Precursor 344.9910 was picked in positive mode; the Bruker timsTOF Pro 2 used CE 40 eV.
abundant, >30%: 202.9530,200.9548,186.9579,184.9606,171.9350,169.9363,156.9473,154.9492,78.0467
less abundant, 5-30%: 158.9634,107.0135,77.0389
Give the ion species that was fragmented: [M+H]+. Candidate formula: C12H13BrN2O3S. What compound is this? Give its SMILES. COc1cc(S(=O)(=O)n2nc(C)cc2C)ccc1Br.
